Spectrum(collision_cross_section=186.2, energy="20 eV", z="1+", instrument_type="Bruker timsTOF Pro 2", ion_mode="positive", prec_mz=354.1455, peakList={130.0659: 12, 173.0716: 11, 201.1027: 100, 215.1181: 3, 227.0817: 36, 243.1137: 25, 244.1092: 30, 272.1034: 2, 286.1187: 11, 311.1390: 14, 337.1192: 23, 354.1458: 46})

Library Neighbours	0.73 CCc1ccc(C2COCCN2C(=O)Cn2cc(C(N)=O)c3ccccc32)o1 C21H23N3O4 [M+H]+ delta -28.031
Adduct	[M+H]+
Formula	C19H19N3O4
Neutral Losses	H3N (ammonia) to 337.1192
Smiles	NC(=O)c1cn(CC(=O)N2CCOCC2c2ccco2)c2ccccc12
Name	1-{2-[3-(furan-2-yl)morpholin-4-yl]-2-oxoethyl}-1H-indole-3-carboxamide
